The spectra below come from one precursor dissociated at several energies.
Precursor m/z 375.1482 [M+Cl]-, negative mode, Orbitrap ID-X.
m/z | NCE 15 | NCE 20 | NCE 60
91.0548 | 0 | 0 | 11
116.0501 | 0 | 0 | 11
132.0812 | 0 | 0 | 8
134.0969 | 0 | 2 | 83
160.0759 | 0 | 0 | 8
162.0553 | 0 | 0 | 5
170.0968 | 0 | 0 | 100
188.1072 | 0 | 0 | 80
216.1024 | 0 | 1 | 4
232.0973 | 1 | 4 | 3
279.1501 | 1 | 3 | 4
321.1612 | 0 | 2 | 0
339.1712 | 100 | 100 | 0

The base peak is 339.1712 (C20H23N2O3-) when the collision energy is low and 170.0968 (C12H12N-) when it is high.
Question: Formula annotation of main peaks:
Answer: 339.1712 C20H23N2O3-, 188.1072 C12H14NO-, 170.0968 C12H12N-, 134.0969 C9H12N-, 116.0501 C8H6N-, 91.0548 C7H7-
Question: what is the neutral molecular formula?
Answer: C20H24N2O3
Question: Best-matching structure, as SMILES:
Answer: CCc1cccc(C)c1NC(=O)CC(NCc1ccccc1)C(=O)O
